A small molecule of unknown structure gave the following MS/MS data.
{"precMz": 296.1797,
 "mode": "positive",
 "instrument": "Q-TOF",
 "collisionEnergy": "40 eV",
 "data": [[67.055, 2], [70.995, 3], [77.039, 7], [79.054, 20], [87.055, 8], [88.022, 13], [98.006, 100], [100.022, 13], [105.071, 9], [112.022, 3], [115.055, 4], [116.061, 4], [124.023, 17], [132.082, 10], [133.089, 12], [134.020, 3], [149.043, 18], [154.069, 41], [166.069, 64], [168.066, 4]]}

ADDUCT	[M+H]+
PRECURSOR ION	C15H26N3OS+
FRAGMENTS	166.069 C9H12NS+, 154.069 C8H12NS+, 98.006 C4H4NS+
FORMULA	C15H25N3OS
RDBE	5
SMILES	CC(C)(C)N(CC(N)=O)Cc1cnc(C2CCCC2)s1
